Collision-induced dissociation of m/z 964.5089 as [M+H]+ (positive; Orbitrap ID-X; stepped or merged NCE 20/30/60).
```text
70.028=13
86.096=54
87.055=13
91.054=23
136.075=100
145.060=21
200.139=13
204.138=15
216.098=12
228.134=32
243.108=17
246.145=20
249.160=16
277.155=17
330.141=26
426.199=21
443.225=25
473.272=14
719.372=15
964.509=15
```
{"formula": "C43H69N11O14", "fragments": "246.145 C10H20N3O4+, 228.134 C10H18N3O3+, 136.075 C8H10NO+, 91.054 C7H7+, 86.096 C5H12N+", "diagnostic_ions": "136.075 = tyrosine immonium, 91.054 = benzyl/tropylium, 86.096 = leucine/isoleucine immonium", "name": "Carcinoembryonic Antigen CEA", "smiles": "NC(Cc1ccc(O)cc1)C(=O)NC(CC(C)C)C(=O)NC(CO)C(=O)NCC(=O)NC(C)C(=O)NC(CC(N)=O)C(=O)NC(CC(C)C)C(=O)NC(CC(N)=O)C(=O)NC(CC(C)C)C(=O)O"}
